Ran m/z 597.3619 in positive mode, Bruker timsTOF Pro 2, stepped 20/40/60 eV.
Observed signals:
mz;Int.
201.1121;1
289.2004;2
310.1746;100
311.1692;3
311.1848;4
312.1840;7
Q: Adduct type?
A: [2M+Na]+
Q: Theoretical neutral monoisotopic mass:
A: 287.1858
Q: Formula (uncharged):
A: C14H21N7
Q: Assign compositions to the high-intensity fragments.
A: 310.1746 C14H21N7Na+
Q: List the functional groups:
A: pyrimidine
Q: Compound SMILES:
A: CCc1nnc2n1CCN(c1nc(C)cc(N(C)C)n1)C2
